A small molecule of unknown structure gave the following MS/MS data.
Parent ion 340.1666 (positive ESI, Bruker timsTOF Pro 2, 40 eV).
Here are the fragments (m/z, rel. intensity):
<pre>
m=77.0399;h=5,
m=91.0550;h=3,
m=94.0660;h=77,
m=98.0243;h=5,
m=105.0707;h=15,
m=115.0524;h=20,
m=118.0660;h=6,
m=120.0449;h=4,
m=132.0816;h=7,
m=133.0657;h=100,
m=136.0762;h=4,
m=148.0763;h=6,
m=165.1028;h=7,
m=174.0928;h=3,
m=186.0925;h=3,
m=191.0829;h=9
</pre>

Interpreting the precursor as [M+H]+ gives M = 340.1666 - 1.0073, i.e. 339.1593 Da.
Note: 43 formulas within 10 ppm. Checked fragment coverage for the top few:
C16H22FN3O4 -0.3 ppm, 93%
C19H21N3O3 +3.0 ppm, 93%
C13H22N7O2P +6.1 ppm, 93%
C16H25N3O3S -6.9 ppm, 93%
Tied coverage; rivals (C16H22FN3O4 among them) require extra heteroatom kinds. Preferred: C19H21N3O3, +3.0 ppm, RDBE 11.
Working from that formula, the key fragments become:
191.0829 C10H11N2O2+, loss of C9H11NO
165.1028 C9H13N2O+, loss of C10H9NO2
133.0657 C9H9O+, loss of C10H13N3O2
132.0816 C9H10N+, loss of C10H12N2O3
118.0660 C8H8N+, loss of C11H14N2O3
105.0707 C8H9+, loss of C11H13N3O3
94.0660 C6H8N+, loss of C13H14N2O3
The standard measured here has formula C19H21N3O3 and structure O=C(CCNC(=O)NC1c2ccccc2CC1O)Nc1ccccc1.
